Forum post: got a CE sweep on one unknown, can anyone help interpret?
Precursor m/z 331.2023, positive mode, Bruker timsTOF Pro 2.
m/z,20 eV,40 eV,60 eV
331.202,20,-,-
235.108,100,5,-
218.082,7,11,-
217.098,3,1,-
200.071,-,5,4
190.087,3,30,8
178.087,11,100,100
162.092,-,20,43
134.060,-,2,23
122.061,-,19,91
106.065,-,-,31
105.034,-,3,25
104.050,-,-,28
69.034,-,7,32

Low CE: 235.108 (C12H15N2O3+) most intense. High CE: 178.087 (C10H12NO2+) most intense.
- Which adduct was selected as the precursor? [M+H]+
- Write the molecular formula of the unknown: C19H26N2O3
- Candidate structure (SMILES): O=C(COc1cccc(N2CCCC2=O)c1)NC1CCCCCC1
